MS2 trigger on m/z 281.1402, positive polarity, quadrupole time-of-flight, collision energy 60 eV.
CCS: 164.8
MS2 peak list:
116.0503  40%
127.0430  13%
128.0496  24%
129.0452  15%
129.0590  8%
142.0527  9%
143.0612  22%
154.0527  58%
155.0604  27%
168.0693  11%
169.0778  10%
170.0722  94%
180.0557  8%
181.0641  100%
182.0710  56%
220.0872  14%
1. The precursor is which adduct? [M+H]+
2. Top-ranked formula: C16H16N4O
3. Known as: 1-(3-cyanoquinolin-4-yl)piperidine-4-carboxamide
4. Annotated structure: N#Cc1cnc2ccccc2c1N1CCC(C(N)=O)CC1
